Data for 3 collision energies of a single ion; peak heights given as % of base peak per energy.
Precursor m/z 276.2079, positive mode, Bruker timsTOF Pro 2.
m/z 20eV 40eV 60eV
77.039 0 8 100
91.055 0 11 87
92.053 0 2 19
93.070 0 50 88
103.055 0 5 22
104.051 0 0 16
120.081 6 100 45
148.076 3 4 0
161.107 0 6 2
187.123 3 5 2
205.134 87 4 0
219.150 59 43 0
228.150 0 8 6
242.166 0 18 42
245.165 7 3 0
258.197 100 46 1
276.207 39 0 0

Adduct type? [M+H]+. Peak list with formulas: 258.197 C16H24N3+, 242.166 C15H20N3+, 219.150 C13H19N2O+, 205.134 C12H17N2O+, 120.081 C8H10N+, 104.051 C7H6N+, 103.055 C8H7+, 93.070 C7H9+. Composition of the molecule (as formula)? C16H25N3O. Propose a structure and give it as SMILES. CC(C)c1cccc(C(=O)N2CC(C)N(C)C(C)C2)n1.
